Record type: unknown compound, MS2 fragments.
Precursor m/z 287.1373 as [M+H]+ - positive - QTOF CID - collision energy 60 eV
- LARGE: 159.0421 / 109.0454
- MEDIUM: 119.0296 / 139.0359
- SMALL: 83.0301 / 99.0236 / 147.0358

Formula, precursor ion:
C14H18F3N2O+
Assigned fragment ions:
159.0421 C8H6F3+; 139.0359 C8H5F2+; 119.0296 C8H4F+
m/z 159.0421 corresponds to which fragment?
C8H6F3+
Product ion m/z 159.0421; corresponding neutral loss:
C6H12N2O
Based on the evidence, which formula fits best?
C14H17F3N2O
How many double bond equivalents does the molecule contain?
6
What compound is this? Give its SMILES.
NC(=O)C1CCCCN1Cc1ccccc1C(F)(F)F
Library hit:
1-{[2-(trifluoromethyl)phenyl]methyl}piperidine-2-carboxamide
